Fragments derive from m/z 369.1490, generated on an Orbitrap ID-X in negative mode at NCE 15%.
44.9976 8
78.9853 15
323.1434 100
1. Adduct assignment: [M+HCOO]-
2. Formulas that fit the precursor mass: C16H24N2O3S (+0.1 ppm), C14H26FO5P (+1.9 ppm), C19H20F4 (+2.1 ppm), C9H21FN8O2S (+4.9 ppm); 21 CHNOPSFCl formulas within 5 ppm
3. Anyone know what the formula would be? C16H24N2O3S
4. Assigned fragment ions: 323.1434 C16H23N2O3S-; 78.9853 CH3O2S-
5. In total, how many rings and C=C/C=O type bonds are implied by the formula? 6
6. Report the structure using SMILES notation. CC(C)(C)c1ccc(NC(=O)N2CCC(S(C)(=O)=O)C2)cc1
